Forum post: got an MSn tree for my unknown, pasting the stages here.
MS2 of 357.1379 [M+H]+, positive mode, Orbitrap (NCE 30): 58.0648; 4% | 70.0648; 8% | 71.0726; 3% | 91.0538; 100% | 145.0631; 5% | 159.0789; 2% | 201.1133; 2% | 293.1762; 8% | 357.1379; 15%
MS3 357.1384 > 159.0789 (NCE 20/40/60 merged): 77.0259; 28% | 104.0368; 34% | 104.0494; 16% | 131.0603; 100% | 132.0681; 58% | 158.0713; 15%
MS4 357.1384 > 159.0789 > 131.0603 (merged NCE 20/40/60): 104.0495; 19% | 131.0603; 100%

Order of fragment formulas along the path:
C18H21N4O2S+ -(C9H12NO2S)-> C9H9N3+ -(CH2N)-> C8H7N2+
Q: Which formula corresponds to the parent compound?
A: C18H20N4O2S
Q: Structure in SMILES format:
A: CN(C1CCN(c2ccc(C#N)nc2)C1)S(=O)(=O)Cc1ccccc1
